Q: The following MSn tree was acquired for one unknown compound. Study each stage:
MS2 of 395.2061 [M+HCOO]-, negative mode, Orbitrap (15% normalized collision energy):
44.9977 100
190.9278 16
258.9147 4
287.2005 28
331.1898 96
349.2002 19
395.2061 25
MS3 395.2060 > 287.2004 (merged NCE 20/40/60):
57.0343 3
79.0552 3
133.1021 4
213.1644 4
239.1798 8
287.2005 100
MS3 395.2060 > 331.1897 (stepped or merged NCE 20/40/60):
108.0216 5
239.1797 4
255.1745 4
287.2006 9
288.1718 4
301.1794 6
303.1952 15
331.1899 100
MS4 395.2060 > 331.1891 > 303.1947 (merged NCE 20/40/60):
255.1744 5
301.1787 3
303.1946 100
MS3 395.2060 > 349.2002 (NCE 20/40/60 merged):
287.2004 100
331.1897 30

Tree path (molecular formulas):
C21H31O7- -(C2H4O5)-> C19H27O2-
C21H31O7- -(CH4O3)-> C20H27O4- -(CO)-> C19H27O3-
C21H31O7- -(CH2O2)-> C20H29O5-
FORMULA	C20H30O5
CLASS	Organoheterocyclic compounds > Lactones > Gamma butyrolactones
NP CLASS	Terpenoids / Diterpenoids
SMILES	C=C1CCC2C(C)(CO)C(O)CCC2(C)C1CC=C1C(=O)OCC1O
NAME	Andrographolide
REPORTED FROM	Andrographis paniculata
